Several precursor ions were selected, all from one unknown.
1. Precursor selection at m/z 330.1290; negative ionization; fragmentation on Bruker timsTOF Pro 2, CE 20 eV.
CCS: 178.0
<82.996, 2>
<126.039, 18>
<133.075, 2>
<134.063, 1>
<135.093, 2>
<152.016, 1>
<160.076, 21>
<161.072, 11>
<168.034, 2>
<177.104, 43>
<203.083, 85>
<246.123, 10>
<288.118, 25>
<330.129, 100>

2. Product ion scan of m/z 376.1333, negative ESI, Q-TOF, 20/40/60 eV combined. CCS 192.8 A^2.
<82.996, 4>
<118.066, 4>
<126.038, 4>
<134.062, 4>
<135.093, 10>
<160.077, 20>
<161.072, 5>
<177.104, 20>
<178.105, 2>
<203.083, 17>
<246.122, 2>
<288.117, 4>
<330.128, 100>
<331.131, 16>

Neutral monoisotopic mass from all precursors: 331.1363 from 330.1290 as [M-H]-, 331.1351 from 376.1333 as [M+HCOO]-.
- Identify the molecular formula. C17H21N3O2S
- Interpreted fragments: from the [M+HCOO]- precursor, 330.128 C17H20N3O2S-; 203.083 C11H11N2O2-; 177.104 C10H13N2O-; 160.077 C10H10NO-; 135.093 C8H11N2-
- Give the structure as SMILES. CC(=O)Nc1cccc(C(C)NC(=O)NC(C)c2cccs2)c1
